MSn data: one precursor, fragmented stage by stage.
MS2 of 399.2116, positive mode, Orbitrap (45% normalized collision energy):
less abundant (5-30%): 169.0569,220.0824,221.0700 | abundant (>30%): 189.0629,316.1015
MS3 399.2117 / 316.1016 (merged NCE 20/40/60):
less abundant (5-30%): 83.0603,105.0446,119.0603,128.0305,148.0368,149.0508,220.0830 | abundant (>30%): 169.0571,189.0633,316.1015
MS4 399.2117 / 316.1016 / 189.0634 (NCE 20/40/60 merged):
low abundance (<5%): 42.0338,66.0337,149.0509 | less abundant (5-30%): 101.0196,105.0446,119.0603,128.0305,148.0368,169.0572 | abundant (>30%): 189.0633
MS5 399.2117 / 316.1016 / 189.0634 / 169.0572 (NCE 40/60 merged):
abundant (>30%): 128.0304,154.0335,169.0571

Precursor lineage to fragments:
C18H26F3N6O+, minus C3H14FN gives C15H12F2N5O+
- Which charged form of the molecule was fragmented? [M+H]+
- Which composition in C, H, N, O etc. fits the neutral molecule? C18H25F3N6O
- Please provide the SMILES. CCCN(CCC)C(=O)c1cc2n(n1)C(C(F)(F)F)CC(c1cnn(C)c1)N2
